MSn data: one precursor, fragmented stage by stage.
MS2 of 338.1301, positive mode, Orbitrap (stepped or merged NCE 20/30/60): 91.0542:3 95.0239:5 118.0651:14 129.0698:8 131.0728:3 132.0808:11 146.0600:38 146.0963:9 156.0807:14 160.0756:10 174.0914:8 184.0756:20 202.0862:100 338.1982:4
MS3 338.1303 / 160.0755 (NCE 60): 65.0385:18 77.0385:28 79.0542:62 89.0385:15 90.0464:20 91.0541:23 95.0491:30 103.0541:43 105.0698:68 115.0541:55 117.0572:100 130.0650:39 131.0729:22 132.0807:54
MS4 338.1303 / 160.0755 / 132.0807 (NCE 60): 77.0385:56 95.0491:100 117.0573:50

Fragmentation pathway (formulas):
C19H17FN3O2+, minus C9H7FN2O gives C10H10NO+, minus CO gives C9H10N+
ADDUCT: [M+H]+
FORMULA: C19H16FN3O2
SMILES: O=C1Cc2cc(CCCc3nc(-c4ccc(F)cc4)no3)ccc2N1
